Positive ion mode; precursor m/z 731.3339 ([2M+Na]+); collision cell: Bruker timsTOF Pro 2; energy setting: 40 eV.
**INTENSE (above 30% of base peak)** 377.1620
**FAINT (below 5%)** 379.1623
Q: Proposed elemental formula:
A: C16H26N4O3S
Q: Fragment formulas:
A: 377.1620 C16H26N4NaO3S+
